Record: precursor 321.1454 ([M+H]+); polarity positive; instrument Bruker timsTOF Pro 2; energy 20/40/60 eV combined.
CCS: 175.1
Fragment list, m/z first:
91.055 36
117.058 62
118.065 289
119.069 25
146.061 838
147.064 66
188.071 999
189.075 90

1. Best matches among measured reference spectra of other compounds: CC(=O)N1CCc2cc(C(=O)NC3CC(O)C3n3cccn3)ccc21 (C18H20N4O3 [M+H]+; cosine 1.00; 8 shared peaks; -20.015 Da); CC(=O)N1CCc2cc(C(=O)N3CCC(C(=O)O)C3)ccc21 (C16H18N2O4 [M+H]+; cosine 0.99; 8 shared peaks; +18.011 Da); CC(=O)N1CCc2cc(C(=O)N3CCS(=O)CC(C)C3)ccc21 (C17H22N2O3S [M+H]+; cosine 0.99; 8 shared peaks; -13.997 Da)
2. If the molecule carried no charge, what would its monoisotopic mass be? 320.1372
3. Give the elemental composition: C16H20N2O5
4. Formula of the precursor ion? C16H21N2O5+
5. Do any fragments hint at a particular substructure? 91.055 = benzyl/tropylium
6. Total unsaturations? 8
7. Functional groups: carboxylic acid; amide; methoxy; benzene ring
8. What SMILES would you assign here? COCCN(CC(=O)O)C(=O)c1ccc2c(c1)CCN2C(C)=O
